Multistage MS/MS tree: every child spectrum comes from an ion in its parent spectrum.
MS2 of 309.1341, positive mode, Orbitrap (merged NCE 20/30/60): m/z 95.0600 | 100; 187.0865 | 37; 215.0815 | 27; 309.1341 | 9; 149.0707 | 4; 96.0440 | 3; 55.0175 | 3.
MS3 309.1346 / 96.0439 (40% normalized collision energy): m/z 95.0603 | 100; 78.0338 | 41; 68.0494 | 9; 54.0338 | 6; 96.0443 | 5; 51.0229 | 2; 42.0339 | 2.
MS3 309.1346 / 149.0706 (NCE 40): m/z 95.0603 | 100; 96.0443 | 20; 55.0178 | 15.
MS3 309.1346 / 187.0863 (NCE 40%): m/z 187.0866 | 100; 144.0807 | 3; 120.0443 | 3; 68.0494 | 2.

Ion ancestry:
C17H17N4O2+, minus C9H8N2O gives C8H9N2O+
C17H17N4O2+, minus C6H6N2O gives C11H11N2O+
adduct	[M+H]+
formula	C17H16N4O2
smiles	O=C(CCCc1nc(=O)c2ccccc2[nH]1)Nc1ccncc1
